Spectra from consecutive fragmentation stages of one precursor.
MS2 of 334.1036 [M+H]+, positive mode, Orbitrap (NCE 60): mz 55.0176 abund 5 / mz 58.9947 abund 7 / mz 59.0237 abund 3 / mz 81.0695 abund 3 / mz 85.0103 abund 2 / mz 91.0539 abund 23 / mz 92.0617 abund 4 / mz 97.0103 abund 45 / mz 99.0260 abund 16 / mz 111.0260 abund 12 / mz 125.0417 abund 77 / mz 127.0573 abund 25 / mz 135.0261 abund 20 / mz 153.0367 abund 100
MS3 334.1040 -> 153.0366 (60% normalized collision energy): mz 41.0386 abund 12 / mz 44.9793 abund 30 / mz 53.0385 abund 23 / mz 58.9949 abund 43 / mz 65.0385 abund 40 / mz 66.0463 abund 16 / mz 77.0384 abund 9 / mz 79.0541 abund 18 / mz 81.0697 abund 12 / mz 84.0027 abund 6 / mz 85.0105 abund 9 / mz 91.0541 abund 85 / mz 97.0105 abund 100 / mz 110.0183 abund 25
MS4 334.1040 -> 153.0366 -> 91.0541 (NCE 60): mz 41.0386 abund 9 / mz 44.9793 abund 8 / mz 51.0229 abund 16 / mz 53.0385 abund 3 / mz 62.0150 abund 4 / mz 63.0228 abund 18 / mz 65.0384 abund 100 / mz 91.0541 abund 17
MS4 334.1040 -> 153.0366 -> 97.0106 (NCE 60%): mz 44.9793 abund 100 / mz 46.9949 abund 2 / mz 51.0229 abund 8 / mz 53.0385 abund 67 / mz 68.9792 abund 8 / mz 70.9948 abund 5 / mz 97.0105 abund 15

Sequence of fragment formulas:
C16H20N3OS2+ -(C8H11N3S)-> C8H9OS+ -(CH2OS)-> C7H7+
C16H20N3OS2+ -(C8H11N3S)-> C8H9OS+ -(C3H4O)-> C5H5S+
Molecular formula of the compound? C16H19N3OS2. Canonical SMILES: CCc1c(C(=O)NNC(=S)NCc2ccccc2)csc1C.
